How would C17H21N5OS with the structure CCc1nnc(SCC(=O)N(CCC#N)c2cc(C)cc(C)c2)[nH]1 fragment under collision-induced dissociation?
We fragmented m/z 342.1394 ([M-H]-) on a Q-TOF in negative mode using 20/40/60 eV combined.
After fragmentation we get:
dominant, > 30 %: 127.0209 / 128.0292 / 140.0290 / 168.0237 / 215.1304 / 289.1127
intermediate, 5–30 %: 99.0157
minor, ≤ 5 %: 112.9815 / 142.0447
CCS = 181.5
